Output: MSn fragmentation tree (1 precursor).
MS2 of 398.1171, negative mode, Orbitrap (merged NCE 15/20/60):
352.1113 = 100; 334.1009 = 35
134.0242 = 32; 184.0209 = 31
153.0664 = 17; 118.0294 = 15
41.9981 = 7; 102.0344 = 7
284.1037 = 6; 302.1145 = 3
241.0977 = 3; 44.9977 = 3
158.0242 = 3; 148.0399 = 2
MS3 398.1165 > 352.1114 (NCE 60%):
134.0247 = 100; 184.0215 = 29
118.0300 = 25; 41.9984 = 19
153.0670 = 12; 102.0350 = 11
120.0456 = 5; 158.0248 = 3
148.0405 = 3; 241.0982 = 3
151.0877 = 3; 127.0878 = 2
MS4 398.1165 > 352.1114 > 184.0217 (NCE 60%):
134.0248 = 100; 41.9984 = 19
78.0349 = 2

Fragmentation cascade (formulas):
C17H18F2N3O6- -(CH2O2)-> C16H16F2N3O4- -(C8H12N2O2)-> C8H4F2NO2-
What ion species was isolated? [M+HCOO]-
Elemental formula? C16H17F2N3O4
Annotated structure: NC(=O)C1(NC(=O)CN2C(=O)C(F)(F)Oc3ccccc32)CCCC1
